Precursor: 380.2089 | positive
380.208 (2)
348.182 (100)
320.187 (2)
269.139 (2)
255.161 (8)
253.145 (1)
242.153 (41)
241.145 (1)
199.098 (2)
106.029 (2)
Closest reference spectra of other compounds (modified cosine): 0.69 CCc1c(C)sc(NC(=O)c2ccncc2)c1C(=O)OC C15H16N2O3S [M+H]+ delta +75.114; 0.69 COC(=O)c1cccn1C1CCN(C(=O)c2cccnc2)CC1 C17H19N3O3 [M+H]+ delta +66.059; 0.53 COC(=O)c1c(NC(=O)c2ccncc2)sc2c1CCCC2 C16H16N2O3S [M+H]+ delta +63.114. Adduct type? [M+H]+. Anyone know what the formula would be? C21H25N5O2. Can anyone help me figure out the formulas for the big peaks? 348.182 C20H22N5O+; 255.161 C15H19N4+. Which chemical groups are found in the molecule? ester, methoxy, aniline nitrogen, benzene ring. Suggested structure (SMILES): C1CCc2nnc(-c3ccc(C)c(NCc4c[nH]c(C(=O)OC)c4)c3)n2CC1. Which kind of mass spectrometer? Bruker timsTOF Pro 2. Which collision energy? 40 eV. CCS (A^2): 191.6.
